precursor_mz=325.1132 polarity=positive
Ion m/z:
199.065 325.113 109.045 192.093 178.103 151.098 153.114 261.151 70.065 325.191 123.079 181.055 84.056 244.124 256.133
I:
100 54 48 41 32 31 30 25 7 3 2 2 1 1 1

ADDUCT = [M+H]+
CANDIDATE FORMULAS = C14H17FN4O2S (+0.9 ppm), C13H19ClF2N2O3 (+2.2 ppm), C11H18F2N4O3S (-2.6 ppm), C9H18ClFN8S (+3.6 ppm), C13H22ClFN2O2S (-4.7 ppm); 30 CHNOPSFCl formulas within 5 ppm
FORMULA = C14H17FN4O2S
SMILES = Cc1nc(C2CCCN2S(=O)(=O)Cc2cccc(F)c2)n[nH]1
NAME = 3-{1-[(3-FLUOROPHENYL)METHANESULFONYL]PYRROLIDIN-2-YL}-5-METHYL-4H-1,2,4-TRIAZOLE
INSTRUMENT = Orbitrap ID-X
COLLISION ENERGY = 20% (normalized)
